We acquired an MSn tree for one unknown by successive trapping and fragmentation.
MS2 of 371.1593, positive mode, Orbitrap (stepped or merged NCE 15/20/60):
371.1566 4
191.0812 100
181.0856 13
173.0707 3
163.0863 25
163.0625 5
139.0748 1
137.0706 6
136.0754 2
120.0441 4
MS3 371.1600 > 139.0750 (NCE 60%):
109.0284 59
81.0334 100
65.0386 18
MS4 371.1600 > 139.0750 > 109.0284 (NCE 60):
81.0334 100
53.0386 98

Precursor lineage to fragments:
C20H23N2O5+ -(C12H12N2O3)-> C8H11O2+ -(C2H6)-> C6H5O2+
{"adduct": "[M+H]+", "formula": "C20H22N2O5", "smiles": "COc1ccc(C(=O)CCNc2ccc3c(c2)OC(C)C(=O)N3)cc1OC"}
